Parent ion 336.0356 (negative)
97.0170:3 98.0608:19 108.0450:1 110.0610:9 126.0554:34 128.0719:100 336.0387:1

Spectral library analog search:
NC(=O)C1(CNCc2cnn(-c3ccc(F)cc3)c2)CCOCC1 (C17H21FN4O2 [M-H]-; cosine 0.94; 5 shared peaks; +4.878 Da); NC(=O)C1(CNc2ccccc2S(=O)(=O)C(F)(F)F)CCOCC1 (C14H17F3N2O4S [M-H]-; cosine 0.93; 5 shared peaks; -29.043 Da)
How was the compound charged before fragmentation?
[M-H]-
Exact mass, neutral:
337.0426
Formula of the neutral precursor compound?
C14H16BrN3O2
Fragment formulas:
128.0719 C6H10NO2-; 126.0554 C6H8NO2-; 98.0608 C5H8NO-
Substructures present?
amide, aniline nitrogen, nitrile, benzene ring, aryl bromide
Connectivity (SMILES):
N#Cc1cc(Br)ccc1NCC1(C(N)=O)CCOCC1
State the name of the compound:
4-{[(4-bromo-2-cyanophenyl)amino]methyl}oxane-4-carboxamide
Which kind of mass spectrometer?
Bruker timsTOF Pro 2
Which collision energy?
40 eV
Collision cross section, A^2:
168.3
